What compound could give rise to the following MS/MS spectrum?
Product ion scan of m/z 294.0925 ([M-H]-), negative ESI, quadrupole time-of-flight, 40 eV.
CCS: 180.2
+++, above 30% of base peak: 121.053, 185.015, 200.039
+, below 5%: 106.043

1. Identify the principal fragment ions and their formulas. 200.039 C8H10NO3S-, 185.015 C7H7NO3S-
2. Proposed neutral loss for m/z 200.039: C5H6N2
3. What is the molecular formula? C13H17N3O3S
4. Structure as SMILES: COc1ccc(S(=O)(=O)NC(C)c2cc[nH]n2)c(C)c1
